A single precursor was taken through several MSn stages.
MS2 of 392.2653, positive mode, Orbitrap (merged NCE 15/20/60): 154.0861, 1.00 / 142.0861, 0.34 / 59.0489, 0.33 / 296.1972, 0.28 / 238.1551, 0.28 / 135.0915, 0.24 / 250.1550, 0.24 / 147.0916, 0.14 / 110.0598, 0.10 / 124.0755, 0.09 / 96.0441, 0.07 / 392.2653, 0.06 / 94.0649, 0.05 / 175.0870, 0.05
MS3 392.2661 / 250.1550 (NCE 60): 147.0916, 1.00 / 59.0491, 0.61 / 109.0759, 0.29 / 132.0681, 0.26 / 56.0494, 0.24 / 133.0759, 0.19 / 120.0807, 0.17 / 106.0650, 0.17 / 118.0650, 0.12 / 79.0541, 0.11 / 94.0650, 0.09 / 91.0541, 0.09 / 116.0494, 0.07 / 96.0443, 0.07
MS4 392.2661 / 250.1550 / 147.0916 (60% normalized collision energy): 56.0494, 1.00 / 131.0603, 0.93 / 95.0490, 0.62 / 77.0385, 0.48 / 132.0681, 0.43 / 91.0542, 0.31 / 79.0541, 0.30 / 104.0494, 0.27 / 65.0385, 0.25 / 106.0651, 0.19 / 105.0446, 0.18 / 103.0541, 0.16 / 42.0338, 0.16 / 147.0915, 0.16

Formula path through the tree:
C20H34N5O3+, minus C7H14N2O gives C13H20N3O2+, minus C4H9NO2 gives C9H11N2+
Q: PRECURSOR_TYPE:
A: [M+H]+
Q: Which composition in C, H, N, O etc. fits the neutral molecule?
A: C20H33N5O3
Q: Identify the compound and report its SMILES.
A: CCC1(C)CN(C(=O)NCC2CC(=O)N(CCOC)C2c2cnn(C)c2C)C1
